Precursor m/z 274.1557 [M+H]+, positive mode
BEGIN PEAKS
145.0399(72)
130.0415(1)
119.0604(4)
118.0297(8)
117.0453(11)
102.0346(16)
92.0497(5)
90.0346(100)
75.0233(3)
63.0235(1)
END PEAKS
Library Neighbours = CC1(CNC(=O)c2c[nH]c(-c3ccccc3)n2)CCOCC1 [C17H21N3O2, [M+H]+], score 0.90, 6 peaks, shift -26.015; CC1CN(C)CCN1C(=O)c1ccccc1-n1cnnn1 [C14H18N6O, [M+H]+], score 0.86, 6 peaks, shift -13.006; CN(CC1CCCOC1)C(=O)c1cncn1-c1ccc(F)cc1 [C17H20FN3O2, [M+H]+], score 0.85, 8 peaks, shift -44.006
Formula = C15H19N3O2
Fragments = 145.0399 C8H5N2O+; 118.0297 C7H4NO+; 117.0453 C7H5N2+; 102.0346 C7H4N+; 90.0346 C6H4N+
Groups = amide; nitrile; benzene ring
Smiles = c1cc(C#N)ccc1NC(=O)C(=O)NC(C)C(C)(C)C
Instrument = Bruker timsTOF Pro 2
Collision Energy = 60 eV
Ccs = 183.0
